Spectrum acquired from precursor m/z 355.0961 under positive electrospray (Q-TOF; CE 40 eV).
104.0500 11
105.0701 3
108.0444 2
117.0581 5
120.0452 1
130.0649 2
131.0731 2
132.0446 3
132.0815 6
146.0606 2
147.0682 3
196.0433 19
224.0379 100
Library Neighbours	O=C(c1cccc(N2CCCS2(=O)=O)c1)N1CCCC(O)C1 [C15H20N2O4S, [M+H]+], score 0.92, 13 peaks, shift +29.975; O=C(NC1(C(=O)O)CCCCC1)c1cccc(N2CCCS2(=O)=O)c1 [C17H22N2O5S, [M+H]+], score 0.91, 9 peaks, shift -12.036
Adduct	[M+H]+
Neutral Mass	354.0886
Candidate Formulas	C15H18N2O6S (+0.8 ppm), C9H17ClFN8O2P (+1.0 ppm), C14H13F3N6S (+3.9 ppm), C15H18F4O3S (-6.9 ppm); 124 CHNOPSFCl formulas within 10 ppm
Formula	C15H18N2O6S
Precursor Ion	C15H19N2O6S+
Smiles	O=C(O)C1COCCN1C(=O)c1cccc(N2CCCS2(=O)=O)c1
